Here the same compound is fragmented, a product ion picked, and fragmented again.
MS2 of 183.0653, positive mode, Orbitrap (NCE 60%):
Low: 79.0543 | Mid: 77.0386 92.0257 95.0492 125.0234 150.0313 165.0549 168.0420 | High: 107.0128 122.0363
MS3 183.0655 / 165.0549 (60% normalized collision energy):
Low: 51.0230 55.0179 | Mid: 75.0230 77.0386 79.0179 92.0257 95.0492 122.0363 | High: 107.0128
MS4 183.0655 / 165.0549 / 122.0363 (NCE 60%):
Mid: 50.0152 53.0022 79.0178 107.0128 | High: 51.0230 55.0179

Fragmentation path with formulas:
C9H11O4+, minus H2O gives C9H9O3+, minus C2H3O gives C7H6O2+
Which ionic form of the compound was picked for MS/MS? [M+H]+. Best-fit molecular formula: C9H10O4. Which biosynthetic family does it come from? Shikimates and Phenylpropanoids; Phenolic acids (C6-C1). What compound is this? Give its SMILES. COc1cccc(OC)c1C(=O)O. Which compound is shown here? 2,6-DIMETHOXYBENZOIC ACID. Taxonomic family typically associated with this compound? Hypoxidaceae.
